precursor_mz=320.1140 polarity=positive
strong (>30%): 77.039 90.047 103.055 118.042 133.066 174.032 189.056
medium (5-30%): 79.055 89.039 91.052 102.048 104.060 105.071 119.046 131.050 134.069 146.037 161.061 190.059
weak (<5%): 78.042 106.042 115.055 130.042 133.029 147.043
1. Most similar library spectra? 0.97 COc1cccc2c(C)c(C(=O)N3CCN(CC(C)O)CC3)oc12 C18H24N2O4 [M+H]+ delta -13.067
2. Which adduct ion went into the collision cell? [M+H]+
3. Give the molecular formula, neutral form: C16H17NO6
4. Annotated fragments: 189.056 C11H9O3+, 146.037 C9H6O2+, 133.066 C9H9O+, 131.050 C9H7O+, 118.042 C8H6O+, 103.055 C8H7+, 102.048 C8H6+, 77.039 C6H5+
5. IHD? 9
6. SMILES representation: COc1cccc2c(C)c(C(=O)N3CCOCC3C(=O)O)oc12
7. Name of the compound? 4-(7-methoxy-3-methyl-1-benzofuran-2-carbonyl)morpholine-3-carboxylic acid
8. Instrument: Bruker timsTOF Pro 2
9. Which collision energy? 60 eV
